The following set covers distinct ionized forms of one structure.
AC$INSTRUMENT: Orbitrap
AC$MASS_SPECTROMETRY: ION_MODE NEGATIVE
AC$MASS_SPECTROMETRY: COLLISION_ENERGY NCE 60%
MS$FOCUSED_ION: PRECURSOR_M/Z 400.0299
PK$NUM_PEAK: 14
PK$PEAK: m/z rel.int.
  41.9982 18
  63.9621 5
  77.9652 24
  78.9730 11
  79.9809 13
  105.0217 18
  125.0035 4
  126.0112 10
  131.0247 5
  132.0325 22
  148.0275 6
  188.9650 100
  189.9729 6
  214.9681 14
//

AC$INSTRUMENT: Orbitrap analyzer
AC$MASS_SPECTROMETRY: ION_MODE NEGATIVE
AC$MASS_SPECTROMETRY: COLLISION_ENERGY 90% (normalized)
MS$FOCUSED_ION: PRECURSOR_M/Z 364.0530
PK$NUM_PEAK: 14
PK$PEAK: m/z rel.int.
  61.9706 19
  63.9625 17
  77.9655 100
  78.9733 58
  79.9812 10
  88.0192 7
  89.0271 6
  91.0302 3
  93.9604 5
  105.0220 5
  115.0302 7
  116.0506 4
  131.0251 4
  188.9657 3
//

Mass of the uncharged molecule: 365.0605 from 400.0299 as [M+Cl]-, 365.0603 from 364.0530 as [M-H]-.
State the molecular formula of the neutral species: C16H16ClN3O3S. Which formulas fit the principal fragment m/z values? from the [M-H]- precursor, 79.9812 H2NO2S-, 78.9733 HNO2S-, 77.9655 NO2S-, 63.9625 O2S-, 61.9706 NOS-. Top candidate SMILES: CC1Cc2ccccc2N1NC(=O)c1ccc(Cl)c(S(N)(=O)=O)c1. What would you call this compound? Indapamide.
